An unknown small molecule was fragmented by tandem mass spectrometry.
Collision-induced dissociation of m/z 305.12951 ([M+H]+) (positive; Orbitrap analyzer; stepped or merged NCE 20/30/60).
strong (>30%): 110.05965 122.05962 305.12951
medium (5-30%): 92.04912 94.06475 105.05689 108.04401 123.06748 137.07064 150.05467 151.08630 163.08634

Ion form [M+H]+; neutral M computed as 305.12951 - 1.0073 = 304.1222.
Taking C16H17FN2O3 from the 22 candidates at 5 ppm (-0.3 ppm error, RDBE 9).
MS2 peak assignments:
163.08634 C9H11N2O+, loss of C7H7FO2
137.07064 C7H9N2O+, loss of C9H9FO2
123.06748 C7H9NO+, loss of C9H9FNO2
122.05962 C7H8NO+, loss of C9H10FNO2
110.05965 C6H8NO+, loss of C10H10FNO2
108.04401 C6H6NO+, loss of C10H12FNO2
105.05689 C7H7N+, loss of C9H11FNO3
94.06475 C6H8N+, loss of C10H10FNO3
92.04912 C6H6N+, loss of C10H12FNO3
Which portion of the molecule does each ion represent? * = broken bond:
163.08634 *CC(=O)N(C)Cc1cccnc1*
123.06748 *Cc1cccnc1OC
122.05962 *Cc1cccnc1OC
110.05965 *c1cccnc1OC
Output: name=2-(4-FLUOROPHENOXY)-N-[(2-METHOXYPYRIDIN-3-YL)METHYL]-N-METHYLACETAMIDE; formula=C16H17FN2O3; smiles=COc1ncccc1CN(C)C(=O)COc1ccc(F)cc1
